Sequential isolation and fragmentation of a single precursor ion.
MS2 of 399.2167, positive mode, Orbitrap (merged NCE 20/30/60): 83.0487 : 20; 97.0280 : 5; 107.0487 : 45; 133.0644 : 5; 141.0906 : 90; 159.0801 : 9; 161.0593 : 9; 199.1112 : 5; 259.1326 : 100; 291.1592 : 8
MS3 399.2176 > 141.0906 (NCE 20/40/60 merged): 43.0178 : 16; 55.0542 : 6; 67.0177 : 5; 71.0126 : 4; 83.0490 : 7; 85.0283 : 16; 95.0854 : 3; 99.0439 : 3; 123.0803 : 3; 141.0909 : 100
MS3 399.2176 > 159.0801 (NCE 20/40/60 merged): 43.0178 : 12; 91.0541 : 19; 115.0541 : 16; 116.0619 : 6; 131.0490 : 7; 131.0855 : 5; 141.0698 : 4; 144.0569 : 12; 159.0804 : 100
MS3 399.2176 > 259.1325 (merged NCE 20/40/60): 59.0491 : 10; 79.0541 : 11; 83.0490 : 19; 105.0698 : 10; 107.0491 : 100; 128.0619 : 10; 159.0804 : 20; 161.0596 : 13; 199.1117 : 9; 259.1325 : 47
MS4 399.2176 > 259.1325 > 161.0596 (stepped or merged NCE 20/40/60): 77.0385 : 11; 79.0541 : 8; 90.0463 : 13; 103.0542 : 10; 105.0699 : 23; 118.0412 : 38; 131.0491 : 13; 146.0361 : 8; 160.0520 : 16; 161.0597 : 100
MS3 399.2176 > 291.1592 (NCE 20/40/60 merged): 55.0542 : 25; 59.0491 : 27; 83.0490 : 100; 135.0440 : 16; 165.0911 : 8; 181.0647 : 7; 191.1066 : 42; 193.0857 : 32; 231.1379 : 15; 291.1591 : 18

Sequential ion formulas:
C24H31O5+ -(C16H18O3)-> C8H13O2+
C24H31O5+ -(C13H20O4)-> C11H11O+
C24H31O5+ -(C8H12O2)-> C16H19O3+ -(C6H10O)-> C10H9O2+
C24H31O5+ -(C7H8O)-> C17H23O4+
Adduct: [M+H]+
Formula: C24H30O5
Smiles: COc1ccccc1C1C2=C(CC(C)(C)CC2=O)OC2(O)CC(C)(C)CC(=O)C12
Name: 4a-hydroxy-9-(2-methoxyphenyl)-3,3,6,6-tetramethyl-3,4,4a,5,6,7,9,9a-octahydro-1H-xanthene-1,8(2H)-dione
